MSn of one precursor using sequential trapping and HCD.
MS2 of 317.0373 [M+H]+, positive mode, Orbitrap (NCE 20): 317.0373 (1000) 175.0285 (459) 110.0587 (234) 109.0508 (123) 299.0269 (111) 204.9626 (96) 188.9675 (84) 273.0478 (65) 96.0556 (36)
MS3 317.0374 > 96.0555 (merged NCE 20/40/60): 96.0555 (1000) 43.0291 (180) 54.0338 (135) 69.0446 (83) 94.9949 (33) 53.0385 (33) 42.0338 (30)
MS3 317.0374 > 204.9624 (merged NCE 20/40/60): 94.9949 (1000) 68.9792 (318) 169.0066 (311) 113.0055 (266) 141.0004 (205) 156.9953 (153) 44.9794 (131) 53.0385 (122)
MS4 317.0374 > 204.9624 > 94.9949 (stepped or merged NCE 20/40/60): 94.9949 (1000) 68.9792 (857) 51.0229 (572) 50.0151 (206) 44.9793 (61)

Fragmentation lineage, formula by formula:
C10H13N4O4S2+ -(C6H7NO4S2)-> C4H6N3+
C10H13N4O4S2+ -(C4H8N4)-> C6H5O4S2+ -(CH2O4S)-> C5H3S+
{"formula": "C10H12N4O4S2", "smiles": "Cc1cc(S(=O)(=O)NCCc2ncn[nH]2)sc1C(=O)O"}
